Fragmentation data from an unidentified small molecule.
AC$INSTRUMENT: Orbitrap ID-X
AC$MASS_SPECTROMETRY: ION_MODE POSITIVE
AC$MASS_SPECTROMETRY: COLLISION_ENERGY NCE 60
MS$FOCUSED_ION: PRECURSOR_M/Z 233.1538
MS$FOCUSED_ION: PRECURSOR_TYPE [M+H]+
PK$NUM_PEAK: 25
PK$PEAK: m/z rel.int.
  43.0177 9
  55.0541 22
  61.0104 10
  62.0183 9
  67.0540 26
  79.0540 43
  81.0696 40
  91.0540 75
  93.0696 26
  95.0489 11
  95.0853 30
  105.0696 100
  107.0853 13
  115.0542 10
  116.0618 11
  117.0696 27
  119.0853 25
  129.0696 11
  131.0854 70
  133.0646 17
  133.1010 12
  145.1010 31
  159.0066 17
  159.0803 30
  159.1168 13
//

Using [M+H]+, the arithmetic 233.1538 - 1.0073 gives 232.1465 Da for M.
A 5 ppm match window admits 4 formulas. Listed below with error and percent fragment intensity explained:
C15H20O2 +0.8 ppm, 95%
C8H20N6S -2.1 ppm, 32%
C10H21ClN4 +4.5 ppm, 22%
C8H20N6S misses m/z 131.0854; C15H20O2 gets it as C10H11+.
Note: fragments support C15H20O2 best. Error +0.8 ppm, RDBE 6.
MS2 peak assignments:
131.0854 C10H11+, loss of C5H10O2
105.0696 C8H9+, loss of C7H12O2
91.0540 C7H7+, loss of C8H14O2
81.0696 C6H9+, loss of C9H12O2
79.0540 C6H7+, loss of C9H14O2
Give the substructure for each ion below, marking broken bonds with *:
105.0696 *C1C(=C)CCCC1(*)C
We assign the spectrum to Atractylenolide II, formula C15H20O2, SMILES C=C1CCCC2(C)CC3OC(=O)C(C)=C3CC12.
Reported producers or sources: Atractylodes macrocephala, Atractylodes lancea, Chloranthus spicatus and others
